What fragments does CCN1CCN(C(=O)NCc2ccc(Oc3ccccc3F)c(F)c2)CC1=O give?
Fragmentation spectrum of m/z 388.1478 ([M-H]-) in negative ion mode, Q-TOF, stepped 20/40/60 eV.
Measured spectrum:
{"mz": 111.025, "i": 6}
{"mz": 127.087, "i": 34}
{"mz": 136.020, "i": 3}
{"mz": 164.015, "i": 5}
{"mz": 165.022, "i": 8}
{"mz": 205.047, "i": 14}
{"mz": 232.057, "i": 15}
{"mz": 260.053, "i": 86}
{"mz": 388.147, "i": 100}
Ion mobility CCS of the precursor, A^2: 199.8
